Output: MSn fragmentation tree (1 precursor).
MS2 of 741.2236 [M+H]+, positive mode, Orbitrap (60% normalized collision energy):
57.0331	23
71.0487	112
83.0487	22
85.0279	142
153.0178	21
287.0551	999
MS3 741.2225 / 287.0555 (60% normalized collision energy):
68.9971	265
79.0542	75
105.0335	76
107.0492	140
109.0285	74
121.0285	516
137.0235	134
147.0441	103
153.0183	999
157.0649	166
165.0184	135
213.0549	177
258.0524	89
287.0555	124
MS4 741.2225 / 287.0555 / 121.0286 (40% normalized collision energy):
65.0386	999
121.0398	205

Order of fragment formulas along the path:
C33H41O19+, minus C18H30O13 gives C15H11O6+, minus C8H6O4 gives C7H5O2+
Question: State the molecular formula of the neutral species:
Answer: C33H40O19
Question: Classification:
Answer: Phenylpropanoids and polyketides > Flavonoids > Flavonoid glycosides
Question: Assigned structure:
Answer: C1(OC2C(Oc3c(-c4ccc(O)cc4)oc4cc(O)cc(O)c4c3=O)OC(COC3OC(C)C(O)C(O)C3O)C(O)C2O)OC(C)C(O)C(O)C1O
Question: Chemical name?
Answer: Clitorin
Question: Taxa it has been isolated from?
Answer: Lysimachia nummularia, Lysimachia fortunei and others
